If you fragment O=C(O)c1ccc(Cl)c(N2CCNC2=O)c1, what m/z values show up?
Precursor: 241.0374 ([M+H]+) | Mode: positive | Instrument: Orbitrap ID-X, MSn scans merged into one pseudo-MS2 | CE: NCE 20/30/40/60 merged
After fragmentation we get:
tall, > 30 %: 223.0267; 159.0552; 187.0501 | medium, 5–30 %: 241.0371; 117.0573; 195.0319; 177.0659; 63.0228
